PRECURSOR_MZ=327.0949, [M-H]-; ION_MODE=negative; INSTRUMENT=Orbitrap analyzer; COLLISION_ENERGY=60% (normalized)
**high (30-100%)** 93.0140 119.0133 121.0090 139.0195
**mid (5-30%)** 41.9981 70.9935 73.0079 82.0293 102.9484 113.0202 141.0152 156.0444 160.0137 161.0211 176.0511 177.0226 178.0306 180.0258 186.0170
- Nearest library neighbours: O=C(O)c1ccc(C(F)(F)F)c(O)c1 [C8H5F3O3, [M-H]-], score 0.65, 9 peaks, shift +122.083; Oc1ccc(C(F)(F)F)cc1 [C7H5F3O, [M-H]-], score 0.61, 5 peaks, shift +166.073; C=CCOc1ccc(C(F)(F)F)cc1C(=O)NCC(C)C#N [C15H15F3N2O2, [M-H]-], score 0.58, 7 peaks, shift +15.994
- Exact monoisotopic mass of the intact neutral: 328.1035
- Composition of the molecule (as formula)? C15H15F3N2O3
- Write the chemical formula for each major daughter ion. 121.0090 C7H2FO-; 119.0133 C7H3O2-; 41.9981 CNO-
- Any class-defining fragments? 41.9981 = cyanate
- Compound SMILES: C1C(=O)N(C2CC2)CCN1C(=O)c1cc(O)ccc1C(F)(F)F
